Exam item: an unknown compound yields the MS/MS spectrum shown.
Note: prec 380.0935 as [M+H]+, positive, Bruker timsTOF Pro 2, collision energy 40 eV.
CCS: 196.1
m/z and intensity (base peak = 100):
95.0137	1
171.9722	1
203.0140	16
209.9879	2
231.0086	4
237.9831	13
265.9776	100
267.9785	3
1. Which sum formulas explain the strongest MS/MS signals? 265.9776 C12H6Cl2NO2+; 237.9831 C11H6Cl2NO+
2. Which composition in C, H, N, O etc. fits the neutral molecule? C18H19Cl2N3O2
3. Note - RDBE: 10
4. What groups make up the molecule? amide, secondary amine, benzene ring, pyridine, pyrrolidine, aryl chloride
5. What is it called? ({1-[6-(2,3-dichlorophenoxy)pyridine-3-carbonyl]pyrrolidin-3-yl}methyl)(methyl)amine
6. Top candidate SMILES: c1cc(Cl)c(Cl)c(Oc2ccc(C(=O)N3CCC(CNC)C3)cn2)c1
